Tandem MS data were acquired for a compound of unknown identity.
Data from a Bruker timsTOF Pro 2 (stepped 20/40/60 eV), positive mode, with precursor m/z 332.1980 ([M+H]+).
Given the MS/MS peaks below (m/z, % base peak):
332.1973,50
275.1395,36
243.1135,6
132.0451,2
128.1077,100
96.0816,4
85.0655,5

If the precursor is [M+H]+, then M = 332.1980 - 1.0073 = 331.1907 Da.
Searched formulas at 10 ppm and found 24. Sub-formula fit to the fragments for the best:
C16H30NO4P -1.6 ppm, 99%
C17H30ClNO3 -2.1 ppm, 99%
C18H25N3O3 +3.4 ppm, 100%
Scoring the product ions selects C18H25N3O3 (mass error +3.4 ppm, RDBE 8).
Observed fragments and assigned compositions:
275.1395 C15H19N2O3+, loss of C3H7N
243.1135 C14H15N2O2+, loss of C4H11NO
128.1077 C7H14NO+, loss of C11H12N2O2
96.0816 C6H10N+, loss of C12H16N2O3
85.0655 C5H9O+, loss of C13H17N3O2
Fragments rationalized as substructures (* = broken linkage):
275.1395 *C(=O)c1ccccc1NC(=O)CN1CCC(OC)CC1
243.1135 *C(=O)c1ccccc1NC(=O)CN1CCC(*)CC1
128.1077 *CN1CCC(OC)CC1
96.0816 *CN1CCC(*)CC1
Solution: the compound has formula C18H25N3O3 and SMILES COC1CCN(CC(=O)Nc2ccccc2C(=O)NC2CC2)CC1.
